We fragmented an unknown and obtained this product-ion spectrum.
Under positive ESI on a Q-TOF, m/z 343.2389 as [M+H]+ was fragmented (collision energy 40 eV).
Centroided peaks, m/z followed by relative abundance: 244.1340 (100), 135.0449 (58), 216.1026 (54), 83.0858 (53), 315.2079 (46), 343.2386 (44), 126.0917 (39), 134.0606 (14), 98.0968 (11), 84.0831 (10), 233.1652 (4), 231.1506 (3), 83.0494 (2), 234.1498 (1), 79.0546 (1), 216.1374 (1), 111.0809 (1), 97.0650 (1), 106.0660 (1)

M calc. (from [M+H]+): 343.2389 - 1.0073 = 342.2316 Da
Against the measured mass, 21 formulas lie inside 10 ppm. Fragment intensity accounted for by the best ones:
C14H30N8S +0.6 ppm, 82%
C21H30N2O2 +2.6 ppm, 97%
C16H31ClN6 +5.1 ppm, 72%
Going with C21H30N2O2 here - most fragments fit it, +2.6 ppm off, RDBE 8.
How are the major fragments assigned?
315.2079 C19H27N2O2+, loss of ethylene (C2H4)
244.1340 C15H18NO2+, loss of C6H13N
233.1652 C14H21N2O+, loss of C7H10O
231.1506 C14H19N2O+, loss of C7H12O
216.1026 C13H14NO2+, loss of C8H17N
134.0606 C8H8NO+, loss of C13H23NO
126.0917 C7H12NO+, loss of C14H19NO
98.0968 C6H12N+, loss of C15H19NO2
83.0858 C6H11+, loss of C15H20N2O2
Candidate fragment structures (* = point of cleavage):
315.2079 *C1(C(=O)Nc2ccc(C(=O)N3CCCC(C)C3)cc2C)CCC1
244.1340 *C(=O)c1ccc(NC(=O)C2(CC)CCC2)c(C)c1
233.1652 *Nc1ccc(C(=O)N2CCCC(C)C2)cc1C
231.1506 *Nc1ccc(C(=O)N2CCCC(C)C2)cc1C
Correct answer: C1CCC1(CC)C(=O)Nc1ccc(C(=O)N2CCCC(C)C2)cc1C with formula C21H30N2O2
